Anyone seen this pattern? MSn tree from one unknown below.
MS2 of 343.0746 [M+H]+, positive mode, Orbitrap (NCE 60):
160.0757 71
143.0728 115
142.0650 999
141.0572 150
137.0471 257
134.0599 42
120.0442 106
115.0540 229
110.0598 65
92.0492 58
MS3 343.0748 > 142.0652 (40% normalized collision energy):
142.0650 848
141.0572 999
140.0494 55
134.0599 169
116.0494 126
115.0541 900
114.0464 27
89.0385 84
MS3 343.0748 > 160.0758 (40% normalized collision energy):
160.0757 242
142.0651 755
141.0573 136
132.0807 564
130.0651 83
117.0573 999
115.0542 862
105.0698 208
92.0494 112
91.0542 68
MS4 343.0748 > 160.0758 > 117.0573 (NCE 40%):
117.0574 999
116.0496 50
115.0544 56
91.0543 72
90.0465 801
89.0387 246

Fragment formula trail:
C17H15N2O4S+ -(C7H7NO4S)-> C10H8N+
formula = C17H14N2O4S
smiles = Cc1cc(S(=O)(=O)Nc2cccc(C(=O)O)c2)c2ncccc2c1
